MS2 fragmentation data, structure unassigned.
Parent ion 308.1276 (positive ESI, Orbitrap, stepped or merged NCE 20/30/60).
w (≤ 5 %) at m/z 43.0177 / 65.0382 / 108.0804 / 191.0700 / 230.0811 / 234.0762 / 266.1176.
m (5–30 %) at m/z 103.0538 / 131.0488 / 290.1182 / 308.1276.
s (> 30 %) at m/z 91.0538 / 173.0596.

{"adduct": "[M+H]+", "neutral_mass": "307.1208", "fragments": "290.1182 C19H16NO2+, 173.0596 C11H9O2+, 131.0488 C9H7O+, 103.0538 C8H7+, 91.0538 C7H7+, 43.0177 C2H3O+", "diagnostic_ions": "91.0538 = benzyl/tropylium", "formula": "C19H17NO3", "rdbe": "12", "smiles": "CC(=O)C1=C(O)C(=O)N(Cc2ccccc2)C1c1ccccc1"}
